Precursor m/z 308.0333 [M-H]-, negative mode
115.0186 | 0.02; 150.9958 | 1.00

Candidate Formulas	C14H12ClNO5 (+0.6 ppm), C10H13FNO7P (-2.6 ppm), C12H11ClF3NO3 (+8.5 ppm), C15H10F3NOS (-9.5 ppm), C9H18ClF2NO2S2 (-9.6 ppm); 73 CHNOPSFCl formulas within 10 ppm
Formula	C14H12ClNO5
Smiles	O=C(O)C1COCCN1C(=O)c1cc2cc(Cl)ccc2o1
Name	4-(5-chloro-1-benzofuran-2-carbonyl)morpholine-3-carboxylic acid
Instrument	Bruker timsTOF Pro 2
Collision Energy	40 eV
Ccs	172.7
